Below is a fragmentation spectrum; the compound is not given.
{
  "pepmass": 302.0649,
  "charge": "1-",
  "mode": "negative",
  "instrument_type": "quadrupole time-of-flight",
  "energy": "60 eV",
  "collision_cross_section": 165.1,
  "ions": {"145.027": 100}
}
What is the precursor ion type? [M-H]-. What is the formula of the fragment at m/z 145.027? C7H4F3-. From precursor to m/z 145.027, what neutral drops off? C6H7NO4. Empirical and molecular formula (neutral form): C13H12F3NO4. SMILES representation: O=C(O)C1COCCN1C(=O)c1cccc(C(F)(F)F)c1. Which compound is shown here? 4-[3-(trifluoromethyl)benzoyl]morpholine-3-carboxylic acid.
